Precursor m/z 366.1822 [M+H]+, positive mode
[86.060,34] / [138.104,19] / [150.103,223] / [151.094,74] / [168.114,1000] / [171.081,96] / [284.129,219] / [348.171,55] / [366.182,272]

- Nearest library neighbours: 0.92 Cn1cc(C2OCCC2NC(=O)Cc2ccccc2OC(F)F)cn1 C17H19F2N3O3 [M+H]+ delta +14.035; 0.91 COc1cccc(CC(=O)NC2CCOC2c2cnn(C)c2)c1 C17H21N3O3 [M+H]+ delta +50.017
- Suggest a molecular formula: C21H23N3O3
- Going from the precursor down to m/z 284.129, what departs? C4H6N2
- Structure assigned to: 2-(7-methoxynaphthalen-1-yl)-N-[(2R,3S)-2-(1-methyl-1H-pyrazol-4-yl)oxolan-3-yl]acetamide
- Putative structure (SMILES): COc1ccc2cccc(CC(=O)NC3CCOC3c3cnn(C)c3)c2c1
- MS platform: Bruker timsTOF Pro 2
- Which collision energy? 20 eV
- CCS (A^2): 179.7
